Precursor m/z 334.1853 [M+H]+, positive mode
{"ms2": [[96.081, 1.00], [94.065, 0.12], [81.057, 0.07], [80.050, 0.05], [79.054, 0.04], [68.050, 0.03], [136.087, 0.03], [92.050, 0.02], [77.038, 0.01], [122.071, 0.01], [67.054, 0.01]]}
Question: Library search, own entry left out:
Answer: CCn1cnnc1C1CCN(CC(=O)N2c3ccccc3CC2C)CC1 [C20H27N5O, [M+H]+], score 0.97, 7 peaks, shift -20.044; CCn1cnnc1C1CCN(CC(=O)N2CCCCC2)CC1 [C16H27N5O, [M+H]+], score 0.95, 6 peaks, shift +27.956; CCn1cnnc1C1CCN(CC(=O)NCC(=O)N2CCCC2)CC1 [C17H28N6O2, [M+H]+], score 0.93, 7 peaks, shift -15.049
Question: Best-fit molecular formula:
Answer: C14H22F3N5O
Question: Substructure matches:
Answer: amide; tertiary amine; piperidine; trifluoromethyl
Question: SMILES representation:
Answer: C1CC(c2nncn2CC)CCN1CC(=O)N(C)CC(F)(F)F
Question: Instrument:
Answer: Bruker timsTOF Pro 2
Question: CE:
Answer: 60 eV
Question: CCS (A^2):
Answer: 173.2
